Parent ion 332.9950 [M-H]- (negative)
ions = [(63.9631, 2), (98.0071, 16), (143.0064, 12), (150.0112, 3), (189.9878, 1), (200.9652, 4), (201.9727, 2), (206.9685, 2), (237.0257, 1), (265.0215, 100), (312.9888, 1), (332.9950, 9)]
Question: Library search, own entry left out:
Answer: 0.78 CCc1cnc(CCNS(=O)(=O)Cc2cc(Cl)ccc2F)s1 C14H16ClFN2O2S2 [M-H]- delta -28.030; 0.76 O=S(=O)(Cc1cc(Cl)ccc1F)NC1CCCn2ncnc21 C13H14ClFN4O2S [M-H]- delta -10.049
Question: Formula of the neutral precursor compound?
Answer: C12H12ClFN2O2S2
Question: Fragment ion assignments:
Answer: 200.9652 C7H4ClNO2S-; 143.0064 C7H5ClF-; 98.0071 C4H4NS-
Question: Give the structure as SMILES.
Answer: Cc1cnc(CNS(=O)(=O)Cc2cc(Cl)ccc2F)s1
Question: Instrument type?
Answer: Bruker timsTOF Pro 2
Question: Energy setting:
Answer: stepped 20/40/60 eV
Question: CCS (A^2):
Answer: 171.5
